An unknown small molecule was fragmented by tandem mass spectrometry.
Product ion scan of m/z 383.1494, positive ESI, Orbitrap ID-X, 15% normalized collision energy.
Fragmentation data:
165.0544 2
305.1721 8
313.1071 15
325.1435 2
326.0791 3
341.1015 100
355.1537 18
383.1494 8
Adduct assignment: [M+H-H2O]+. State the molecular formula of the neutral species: C22H24O7. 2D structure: COC1=C(OC)C(=O)C23C(=C1)CC(C)C2(C)C(O)c1cc2c(c(OC)c13)OCO2. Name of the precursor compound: Heteroclitin G.
